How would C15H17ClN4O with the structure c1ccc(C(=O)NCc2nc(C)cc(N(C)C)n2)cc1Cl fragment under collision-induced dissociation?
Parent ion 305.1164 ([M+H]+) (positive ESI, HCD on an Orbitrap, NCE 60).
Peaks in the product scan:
42.0337|0.08;44.0493|0.19;53.0383|0.06;66.0335|0.09;94.0648|0.11;96.0805|0.09;107.0602|0.29;109.0758|0.17;129.0101|0.20;138.9944|1.00;139.0058|0.20;150.1026|0.37
